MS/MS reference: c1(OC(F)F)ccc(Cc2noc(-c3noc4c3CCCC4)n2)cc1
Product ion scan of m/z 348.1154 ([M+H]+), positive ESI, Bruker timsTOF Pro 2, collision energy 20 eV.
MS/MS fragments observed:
# > 30 %
157.047 [C8H7F2O+]; 225.048 [C10H7F2N2O2+]
# 5–30 %
107.050; 150.056; 198.061 [C9H8F2N2O+]; 199.069 [C9H9F2N2O+]; 303.096; 348.116 [C17H16F2N3O3+]
Collision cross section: 182.1
